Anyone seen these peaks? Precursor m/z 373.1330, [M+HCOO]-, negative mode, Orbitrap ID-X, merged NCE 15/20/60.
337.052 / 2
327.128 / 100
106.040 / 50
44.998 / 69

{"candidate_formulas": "C11H23Cl2FN6 (+0.8 ppm), C12H20F4N4S (+1.0 ppm), C16H24O5S (+1.1 ppm), C17H20N4OS (-3.0 ppm), C8H19F2N8O2P (+3.5 ppm); 25 CHNOPSFCl formulas within 5 ppm", "formula": "C17H20N4OS", "precursor_ion": "C18H21N4O3S-", "fragments": "327.128 C17H19N4OS-, 106.040 C5H4N3-", "neutral_losses": "CH2O2 (formic acid from the adduct) to 327.128", "groups": "amide; thiophene; imidazole; pyrazole", "smiles": "O=C(NCCn1ccn2nccc12)C1(c2cccs2)CCCC1"}
